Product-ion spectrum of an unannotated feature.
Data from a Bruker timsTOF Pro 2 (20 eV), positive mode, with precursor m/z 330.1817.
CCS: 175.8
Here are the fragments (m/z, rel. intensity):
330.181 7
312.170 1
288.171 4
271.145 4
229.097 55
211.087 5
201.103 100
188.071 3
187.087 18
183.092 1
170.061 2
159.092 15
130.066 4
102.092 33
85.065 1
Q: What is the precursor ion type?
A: [M+H]+
Q: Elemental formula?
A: C18H23N3O3
Q: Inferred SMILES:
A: CC(=O)NC(Cc1c[nH]c2ccccc12)C(=O)NCC1CCOC1
